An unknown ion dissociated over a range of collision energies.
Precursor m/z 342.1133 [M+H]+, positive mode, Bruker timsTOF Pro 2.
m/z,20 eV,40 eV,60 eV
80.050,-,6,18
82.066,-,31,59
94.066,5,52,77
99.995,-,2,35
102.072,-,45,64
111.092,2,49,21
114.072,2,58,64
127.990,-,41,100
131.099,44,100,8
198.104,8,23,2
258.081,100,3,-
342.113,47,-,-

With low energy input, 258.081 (C11H14ClFN3O+) is the prominent product ion; with high energy input, 127.990 (C5H3ClNO+) is.
Formula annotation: C14H17ClFN5O2
Structure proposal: Cc1nc(CN2CC(F)CC2CNC(=O)c2cc(Cl)c[nH]2)no1
